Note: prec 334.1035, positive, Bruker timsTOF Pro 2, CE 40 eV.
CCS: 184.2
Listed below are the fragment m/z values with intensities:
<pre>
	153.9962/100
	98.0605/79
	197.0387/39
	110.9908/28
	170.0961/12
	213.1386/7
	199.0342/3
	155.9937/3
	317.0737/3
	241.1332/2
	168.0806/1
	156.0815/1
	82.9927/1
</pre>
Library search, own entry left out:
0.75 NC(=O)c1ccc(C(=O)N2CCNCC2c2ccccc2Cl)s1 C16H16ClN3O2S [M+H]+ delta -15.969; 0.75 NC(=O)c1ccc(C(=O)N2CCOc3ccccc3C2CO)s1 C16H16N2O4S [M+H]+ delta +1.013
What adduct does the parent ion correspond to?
[M+H]+
Empirical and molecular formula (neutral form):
C16H16FN3O2S
What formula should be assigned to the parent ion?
C16H17FN3O2S+
Main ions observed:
153.9962 C6H4NO2S+, 98.0605 C5H8NO+
Connectivity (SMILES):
c1(C(=O)N2CCNCC2c2cccc(F)c2)ccc(C(N)=O)s1
So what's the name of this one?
5-[2-(3-fluorophenyl)piperazine-1-carbonyl]thiophene-2-carboxamide
